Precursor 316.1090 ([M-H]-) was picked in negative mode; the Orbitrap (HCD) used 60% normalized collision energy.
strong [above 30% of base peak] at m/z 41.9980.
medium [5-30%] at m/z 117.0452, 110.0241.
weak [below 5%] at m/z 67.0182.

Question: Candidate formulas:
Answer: C11H25ClFN3S2 (+0.1 ppm), C19H15N3O2 (-0.5 ppm), C12H25Cl2NO4 (+0.7 ppm), C12H12FN9O (+4.4 ppm); 27 CHNOPSFCl formulas within 5 ppm
Question: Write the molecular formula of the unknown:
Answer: C19H15N3O2
Question: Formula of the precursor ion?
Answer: C19H14N3O2-
Question: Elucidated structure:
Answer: c1(C(NC(=O)c2ccco2)c2ccccc2)nc2ccccc2[nH]1
